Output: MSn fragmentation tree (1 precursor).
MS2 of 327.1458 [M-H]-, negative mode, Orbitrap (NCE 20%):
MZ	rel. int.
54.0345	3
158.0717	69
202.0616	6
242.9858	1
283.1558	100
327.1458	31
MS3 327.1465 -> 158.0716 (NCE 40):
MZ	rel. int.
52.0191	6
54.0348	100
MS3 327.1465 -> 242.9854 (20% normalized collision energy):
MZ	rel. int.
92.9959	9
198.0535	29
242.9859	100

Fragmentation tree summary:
C17H19N4O3- -(C8H11NO3)-> C9H8N3-
Anyone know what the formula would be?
C17H20N4O3
Give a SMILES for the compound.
Cn1nc(-c2ccncc2)cc1C(=O)N1CCCCC1CC(=O)O
